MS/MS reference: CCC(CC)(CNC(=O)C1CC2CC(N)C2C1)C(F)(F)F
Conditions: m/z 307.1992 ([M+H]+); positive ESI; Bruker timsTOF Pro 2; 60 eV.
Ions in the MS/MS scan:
# major (>30%)
91.055 [C7H7+]
# moderate (5-30%)
113.077 [C7H10F+], 77.041
# minor (<5%)
220.040
Ion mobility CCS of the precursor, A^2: 197.8
